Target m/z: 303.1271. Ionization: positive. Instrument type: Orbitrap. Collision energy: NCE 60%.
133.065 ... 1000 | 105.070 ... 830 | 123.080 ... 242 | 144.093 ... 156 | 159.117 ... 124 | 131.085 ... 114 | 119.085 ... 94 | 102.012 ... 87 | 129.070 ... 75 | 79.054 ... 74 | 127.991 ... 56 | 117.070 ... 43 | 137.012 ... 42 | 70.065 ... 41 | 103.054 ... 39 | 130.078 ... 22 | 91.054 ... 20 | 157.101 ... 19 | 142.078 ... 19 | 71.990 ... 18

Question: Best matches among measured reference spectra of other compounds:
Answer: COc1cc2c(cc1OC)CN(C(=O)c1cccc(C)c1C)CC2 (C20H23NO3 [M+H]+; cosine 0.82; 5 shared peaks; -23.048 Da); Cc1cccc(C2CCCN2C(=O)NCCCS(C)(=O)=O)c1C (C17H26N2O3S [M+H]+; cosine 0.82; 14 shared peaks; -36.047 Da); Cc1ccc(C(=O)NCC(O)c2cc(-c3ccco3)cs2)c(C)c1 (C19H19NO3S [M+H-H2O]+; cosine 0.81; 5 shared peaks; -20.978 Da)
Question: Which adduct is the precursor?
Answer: [M+H]+
Question: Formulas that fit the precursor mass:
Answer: C15H18N4OS (-1.0 ppm), C7H20ClFN8S (-2.0 ppm), C12H24F2O2S2 (+4.1 ppm); 20 CHNOPSFCl formulas within 5 ppm
Question: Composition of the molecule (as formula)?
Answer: C15H18N4OS
Question: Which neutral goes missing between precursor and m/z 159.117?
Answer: C3H4N4OS
Question: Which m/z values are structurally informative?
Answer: 70.065 = pyrrolinium (proline/pyrrolidine immonium)
Question: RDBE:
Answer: 9
Question: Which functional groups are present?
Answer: urea; benzene ring; pyrrolidine
Question: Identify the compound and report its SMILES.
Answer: Cc1ccc(C)c(C2CCCN2C(=O)Nc2cnns2)c1
